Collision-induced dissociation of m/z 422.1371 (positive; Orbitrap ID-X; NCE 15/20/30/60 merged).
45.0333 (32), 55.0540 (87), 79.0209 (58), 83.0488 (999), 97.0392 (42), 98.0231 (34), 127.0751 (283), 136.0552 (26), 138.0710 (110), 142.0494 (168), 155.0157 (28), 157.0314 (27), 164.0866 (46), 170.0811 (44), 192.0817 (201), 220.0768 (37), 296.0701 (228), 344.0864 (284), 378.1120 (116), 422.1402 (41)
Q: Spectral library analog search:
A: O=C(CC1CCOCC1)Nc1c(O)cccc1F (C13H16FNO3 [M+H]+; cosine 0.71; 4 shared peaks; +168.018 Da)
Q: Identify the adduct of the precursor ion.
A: [M+H]+
Q: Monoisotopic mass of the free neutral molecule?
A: 421.1308
Q: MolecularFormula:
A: C19H23N3O6S
Q: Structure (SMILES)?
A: Cc1ccc(S(=O)(=O)CCc2noc(C(=O)N3CCC4(CC3)OCCO4)n2)cc1
Q: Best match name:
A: 8-{3-[2-(4-METHYLBENZENESULFONYL)ETHYL]-1,2,4-OXADIAZOLE-5-CARBONYL}-1,4-DIOXA-8-AZASPIRO[4.5]DECANE
